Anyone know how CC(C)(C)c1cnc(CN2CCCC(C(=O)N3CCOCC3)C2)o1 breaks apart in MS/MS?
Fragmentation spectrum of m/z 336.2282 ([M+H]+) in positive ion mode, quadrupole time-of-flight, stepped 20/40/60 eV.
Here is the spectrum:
TALL, >30%: 211.1453 [C11H19N2O2+] 336.2288 [C18H30N3O3+] | MEDIUM, 5-30%: 96.0816 [C6H10N+] 98.0970 [C6H12N+] 100.0765 [C5H10NO+] 168.1026 [C9H14NO2+] | SHORT, <5%: 114.0555 [C5H8NO2+] 124.0764 [C7H10NO+] 126.0923 [C7H12NO+] 138.0917 [C8H12NO+] 249.1603 [C14H21N2O2+]
